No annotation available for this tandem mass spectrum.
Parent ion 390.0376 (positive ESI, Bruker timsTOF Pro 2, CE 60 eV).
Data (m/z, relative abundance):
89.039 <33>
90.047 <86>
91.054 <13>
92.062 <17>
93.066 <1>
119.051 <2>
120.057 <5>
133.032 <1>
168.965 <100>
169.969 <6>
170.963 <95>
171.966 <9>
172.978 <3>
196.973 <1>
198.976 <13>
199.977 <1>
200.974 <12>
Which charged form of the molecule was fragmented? [M+H]+. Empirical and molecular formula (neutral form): C15H20BrNO4S. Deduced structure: COc1ccc(Br)cc1CN(C)C(=O)CC1CCS(=O)(=O)C1.
